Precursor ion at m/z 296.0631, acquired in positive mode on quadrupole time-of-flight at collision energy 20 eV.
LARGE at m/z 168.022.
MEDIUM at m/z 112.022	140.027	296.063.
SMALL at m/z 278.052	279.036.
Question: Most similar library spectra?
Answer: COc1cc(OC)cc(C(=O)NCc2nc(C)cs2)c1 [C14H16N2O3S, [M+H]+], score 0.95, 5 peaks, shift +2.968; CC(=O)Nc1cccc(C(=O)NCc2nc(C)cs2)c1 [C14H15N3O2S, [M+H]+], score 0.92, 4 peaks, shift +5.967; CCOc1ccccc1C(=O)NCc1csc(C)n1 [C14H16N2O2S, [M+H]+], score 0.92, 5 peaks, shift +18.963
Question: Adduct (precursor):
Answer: [M+H]+
Question: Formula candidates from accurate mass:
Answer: C8H14N3O7P (-3.8 ppm), C13H14ClN3OS (+4.1 ppm), C12H14N3O2PS (+4.7 ppm); 51 CHNOPSFCl formulas within 10 ppm
Question: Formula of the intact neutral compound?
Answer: C13H14ClN3OS
Question: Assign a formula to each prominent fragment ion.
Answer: 279.036 C13H12ClN2OS+, 140.027 C7H7ClN+, 112.022 C5H6NS+
Question: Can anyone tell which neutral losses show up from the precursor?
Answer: H3N (ammonia) to 279.036
Question: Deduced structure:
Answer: CNc1ccc(Cl)c(C(=O)NCc2nc(C)cs2)c1
